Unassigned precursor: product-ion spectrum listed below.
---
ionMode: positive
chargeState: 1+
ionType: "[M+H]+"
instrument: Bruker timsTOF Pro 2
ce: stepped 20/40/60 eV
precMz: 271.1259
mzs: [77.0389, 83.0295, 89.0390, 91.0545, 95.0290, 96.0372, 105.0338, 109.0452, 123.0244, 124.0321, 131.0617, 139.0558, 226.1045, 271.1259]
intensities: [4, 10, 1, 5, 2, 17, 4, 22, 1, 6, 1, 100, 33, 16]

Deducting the [M+H]+ adduct from the precursor gives 271.1259 - 1.0073 = 270.1186 Da.
Only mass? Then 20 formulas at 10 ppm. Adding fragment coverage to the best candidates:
C13H16F2N2O2 +2.4 ppm, 100%
C13H19FN2OS -5.9 ppm, 100%
C16H15FN2O +6.6 ppm, 100%
Spectrum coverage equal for C13H16F2N2O2 and C16H15FN2O. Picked C13H16F2N2O2, +2.4 ppm, RDBE 6.
Observed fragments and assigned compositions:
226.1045 C12H14F2NO+, loss of formamide (or NH3 + CO) (CH3NO)
139.0558 C8H8FO+, loss of C5H9FN2O
124.0321 C7H5FO+, loss of C6H12FN2O
109.0452 C7H6F+, loss of C6H11FN2O2; fluorobenzyl
96.0372 C6H5F+, loss of C7H12FN2O2
91.0545 C7H7+, loss of C6H10F2N2O2; benzyl/tropylium
83.0295 C5H4F+, loss of C8H13FN2O2
Annotation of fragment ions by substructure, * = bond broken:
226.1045 *C1CC(F)CN1Cc1cccc(OC)c1F
139.0558 *Cc1cccc(OC)c1F
124.0321 *c1cccc(OC)c1F
109.0452 *Cc1cccc(*)c1F
Candidate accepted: c1(F)c(CN2CC(F)CC2C(N)=O)cccc1OC, C13H16F2N2O2.
